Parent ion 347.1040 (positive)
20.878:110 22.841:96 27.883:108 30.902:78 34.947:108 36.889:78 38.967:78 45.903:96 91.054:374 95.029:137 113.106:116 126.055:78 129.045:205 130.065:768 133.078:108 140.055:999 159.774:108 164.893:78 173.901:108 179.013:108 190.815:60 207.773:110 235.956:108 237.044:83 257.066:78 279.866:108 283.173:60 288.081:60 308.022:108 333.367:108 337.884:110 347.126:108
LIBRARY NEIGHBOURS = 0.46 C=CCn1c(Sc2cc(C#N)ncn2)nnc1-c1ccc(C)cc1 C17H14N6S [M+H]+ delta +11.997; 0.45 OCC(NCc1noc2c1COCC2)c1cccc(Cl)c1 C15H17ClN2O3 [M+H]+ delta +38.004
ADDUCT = [M+H]+
FORMULA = C15H17F3N2O2S
FRAGMENTS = 91.054 C7H7+
SMILES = C1(C(C)(C#N)N(C)S(=O)(=O)c2ccc(CC(F)(F)F)cc2)CC1
INSTRUMENT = Bruker timsTOF Pro 2
COLLISION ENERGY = 60 eV
CCS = 185.9
